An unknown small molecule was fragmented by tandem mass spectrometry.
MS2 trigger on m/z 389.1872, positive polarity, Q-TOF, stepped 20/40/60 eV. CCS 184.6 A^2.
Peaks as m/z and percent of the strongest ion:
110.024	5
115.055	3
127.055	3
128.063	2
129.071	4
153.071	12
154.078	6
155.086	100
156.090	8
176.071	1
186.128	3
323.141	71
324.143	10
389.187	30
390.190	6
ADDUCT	[M+H]+
PRECURSOR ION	C24H25N2O3+
FRAGMENTS	323.141 C19H19N2O3+; 155.086 C12H11+; 154.078 C12H10+; 153.071 C12H9+; 129.071 C10H9+; 127.055 C10H7+; 115.055 C9H7+; 110.024 C5H4NO2+
FORMULA	C24H24N2O3
SMILES	c12ccccc1c(CCN(C)C(=O)CN1C(=O)C3C4C=CC(C4)C3C1=O)ccc2
